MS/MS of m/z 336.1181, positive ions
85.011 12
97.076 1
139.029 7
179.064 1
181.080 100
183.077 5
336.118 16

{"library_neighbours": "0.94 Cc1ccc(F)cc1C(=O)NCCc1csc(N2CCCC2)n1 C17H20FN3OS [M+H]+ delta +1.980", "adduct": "[M+H]+", "formula": "C16H18FN3O2S", "rdbe": "9", "smiles": "O=C(NCCc1csc(N2CCCC2)n1)c1ccc(O)cc1F", "name": "2-fluoro-4-hydroxy-N-{2-[2-(pyrrolidin-1-yl)-1,3-thiazol-4-yl]ethyl}benzamide", "instrument": "Bruker timsTOF Pro 2", "collision_energy": "stepped 20/40/60 eV", "ccs": "177.2"}
